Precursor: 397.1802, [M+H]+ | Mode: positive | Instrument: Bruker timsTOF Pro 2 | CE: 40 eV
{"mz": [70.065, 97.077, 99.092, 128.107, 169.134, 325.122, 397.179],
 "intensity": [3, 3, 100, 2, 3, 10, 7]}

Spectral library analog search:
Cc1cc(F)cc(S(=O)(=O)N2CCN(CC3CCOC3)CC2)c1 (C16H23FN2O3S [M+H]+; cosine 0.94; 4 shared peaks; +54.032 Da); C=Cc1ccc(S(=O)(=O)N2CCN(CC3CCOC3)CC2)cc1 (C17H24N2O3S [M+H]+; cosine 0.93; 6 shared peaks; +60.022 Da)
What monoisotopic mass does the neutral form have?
396.1719
Formula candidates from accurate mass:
C19H28N2O5S (+2.6 ppm), C11H25ClN10O4 (-4.9 ppm), C16H30ClFN4O2S (-8.3 ppm), C23H28N2S2 (+8.9 ppm); 110 CHNOPSFCl formulas within 10 ppm
Chemical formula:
C19H28N2O5S
Formula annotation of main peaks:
325.122 C15H21N2O4S+, 169.134 C9H17N2O+, 99.092 C5H11N2+
Note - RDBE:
7
Detected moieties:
carboxylic acid; tertiary amine; sulfonamide; benzene ring; piperazine
Structure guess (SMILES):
CC(C)c1ccc(C(=O)O)cc1S(=O)(=O)N1CCN(CC2CCOC2)CC1
